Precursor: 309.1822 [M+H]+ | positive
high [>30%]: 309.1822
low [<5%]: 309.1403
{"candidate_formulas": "C17H20N6 (-0.1 ppm), C13H25FN2O5 (+0.6 ppm), C14H29FN2S2 (-2.3 ppm); 13 CHNOPSFCl formulas within 5 ppm", "formula": "C17H20N6", "instrument": "Orbitrap ID-X", "collision_energy": "NCE 20"}
